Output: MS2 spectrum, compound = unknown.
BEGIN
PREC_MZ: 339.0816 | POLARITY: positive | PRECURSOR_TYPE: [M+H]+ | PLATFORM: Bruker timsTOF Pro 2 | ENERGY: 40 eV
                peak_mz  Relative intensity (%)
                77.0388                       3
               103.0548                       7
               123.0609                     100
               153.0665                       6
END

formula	C15H15FN2O4S
name	methyl 2-[(3-fluoro-4-methylphenyl)methanesulfonamido]pyridine-4-carboxylate
smiles	COC(=O)c1ccnc(NS(=O)(=O)Cc2ccc(C)c(F)c2)c1
